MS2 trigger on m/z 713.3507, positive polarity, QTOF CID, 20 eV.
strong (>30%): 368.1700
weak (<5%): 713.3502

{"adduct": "[2M+Na]+", "formula": "C17H23N5O3"}
